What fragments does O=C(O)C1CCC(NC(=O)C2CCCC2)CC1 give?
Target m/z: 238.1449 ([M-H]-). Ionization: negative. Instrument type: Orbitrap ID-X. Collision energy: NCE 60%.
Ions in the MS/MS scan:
- Strong (>30%): 41.998 [CNO-],112.077 [C6H10NO-],194.155 [C12H20NO-]
- Medium (5-30%): 124.077 [C7H10NO-],138.093 [C8H12NO-],142.088 [C7H12NO2-],152.109 [C9H14NO-],192.140 [C12H18NO-]
- Weak (<5%): 113.061 [C6H9O2-],238.145 [C13H20NO3-]
